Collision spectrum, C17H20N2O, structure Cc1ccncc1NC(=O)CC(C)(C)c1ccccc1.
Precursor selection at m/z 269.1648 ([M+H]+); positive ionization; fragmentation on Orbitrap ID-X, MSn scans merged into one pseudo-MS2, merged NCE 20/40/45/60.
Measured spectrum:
S, above 30% of base peak at m/z 109.0759 [C6H9N2+] / 269.1649 [C17H21N2O+].
M, 5-30% at m/z 65.0385 [C5H5+] / 67.0416 / 82.0650 [C5H8N+] / 91.0541 / 110.0599 / 119.0853 [C9H11+] / 135.0552 [C7H7N2O+] / 151.0864 [C8H11N2O+].
W, below 5% at m/z 92.0494 [C6H6N+] / 107.0603 [C6H7N2+].
